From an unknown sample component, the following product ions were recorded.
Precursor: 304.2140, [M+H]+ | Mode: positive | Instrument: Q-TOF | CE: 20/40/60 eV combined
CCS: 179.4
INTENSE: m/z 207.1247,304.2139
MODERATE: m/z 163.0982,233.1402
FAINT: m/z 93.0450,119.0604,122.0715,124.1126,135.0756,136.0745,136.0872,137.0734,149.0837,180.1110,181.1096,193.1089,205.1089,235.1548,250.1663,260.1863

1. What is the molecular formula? C16H25N5O
2. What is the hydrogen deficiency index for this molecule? 7
3. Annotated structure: c1nc(N2CCOCC2)cc(N2CCN(CC3CC3)CC2)n1
